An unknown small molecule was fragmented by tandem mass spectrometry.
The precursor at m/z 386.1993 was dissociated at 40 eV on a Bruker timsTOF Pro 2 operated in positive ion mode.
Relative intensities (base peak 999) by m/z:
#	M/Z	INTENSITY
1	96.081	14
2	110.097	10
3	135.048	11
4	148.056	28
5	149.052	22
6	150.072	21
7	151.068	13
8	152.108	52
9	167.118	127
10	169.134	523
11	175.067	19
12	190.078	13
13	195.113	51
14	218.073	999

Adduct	[M+H]+
Neutral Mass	385.1914
Fragments	218.073 C11H9FN3O+, 195.113 C10H15N2O2+, 169.134 C9H17N2O+, 167.118 C9H15N2O+
Formula	C20H24FN5O2
Smiles	Fc1cccc(-n2nc(NC(=O)N3CCC4(CCN(C)C4=O)CC3)cc2C)c1
